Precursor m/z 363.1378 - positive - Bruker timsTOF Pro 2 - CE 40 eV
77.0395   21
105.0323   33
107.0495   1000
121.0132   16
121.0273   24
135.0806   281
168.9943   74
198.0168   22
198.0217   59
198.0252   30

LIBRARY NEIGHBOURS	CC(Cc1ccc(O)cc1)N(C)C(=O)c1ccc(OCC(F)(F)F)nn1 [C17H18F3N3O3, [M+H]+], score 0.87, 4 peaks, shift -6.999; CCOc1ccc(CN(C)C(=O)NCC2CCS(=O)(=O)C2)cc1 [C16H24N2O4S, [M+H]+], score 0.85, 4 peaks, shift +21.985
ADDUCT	[M+H]+
FORMULA	C18H22N2O4S
SMILES	CCOc1ccc(CN(C)C(=O)c2cccc(S(=O)(=O)NC)c2)cc1
NAME	N-[(4-ethoxyphenyl)methyl]-N-methyl-3-(methylsulfamoyl)benzamide
